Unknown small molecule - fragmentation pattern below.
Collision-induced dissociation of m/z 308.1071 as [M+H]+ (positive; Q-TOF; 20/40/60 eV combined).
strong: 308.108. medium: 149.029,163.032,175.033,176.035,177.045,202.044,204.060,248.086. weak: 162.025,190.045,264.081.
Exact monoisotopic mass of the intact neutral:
307.0991
Interpreted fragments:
248.086 C12H14N3OS+, 204.060 C10H10N3S+, 202.044 C10H8N3S+, 175.033 C9H7N2S+, 163.032 C8H7N2S+
Looking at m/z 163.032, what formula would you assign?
C8H7N2S+
Fragment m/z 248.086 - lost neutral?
C2H4O2
Which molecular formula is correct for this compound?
C14H17N3O3S
Predicted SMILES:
COCC(=O)Nc1ccc2nc(N3CCOCC3)sc2c1
What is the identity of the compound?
2-methoxy-N-[2-(morpholin-4-yl)-1,3-benzothiazol-6-yl]acetamide
